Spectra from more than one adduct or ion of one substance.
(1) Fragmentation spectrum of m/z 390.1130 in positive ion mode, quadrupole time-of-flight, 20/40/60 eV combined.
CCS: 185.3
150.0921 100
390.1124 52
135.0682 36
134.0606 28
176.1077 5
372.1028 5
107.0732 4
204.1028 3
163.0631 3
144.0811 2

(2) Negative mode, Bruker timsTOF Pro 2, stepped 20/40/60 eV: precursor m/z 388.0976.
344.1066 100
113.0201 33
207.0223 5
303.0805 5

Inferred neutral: 389.1057 from 390.1130 as [M+H]+; 389.1049 from 388.0976 as [M-H]-
Question: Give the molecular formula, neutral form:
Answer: C18H19N3O5S
Question: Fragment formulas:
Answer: from the [M-H]- precursor, 344.1066 C17H18N3O3S-; 207.0223 C9H7N2O2S-
Question: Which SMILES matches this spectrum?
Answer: COc1ccc(C)cc1N1CC(C(=O)NCc2nc(C(=O)O)cs2)CC1=O
